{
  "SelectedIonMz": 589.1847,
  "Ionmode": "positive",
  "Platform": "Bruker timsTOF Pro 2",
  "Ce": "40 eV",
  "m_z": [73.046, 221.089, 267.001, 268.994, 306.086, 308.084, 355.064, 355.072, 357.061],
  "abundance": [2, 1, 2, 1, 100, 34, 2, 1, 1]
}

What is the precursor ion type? [2M+Na]+. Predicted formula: C14H18ClNO3. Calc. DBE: 6.
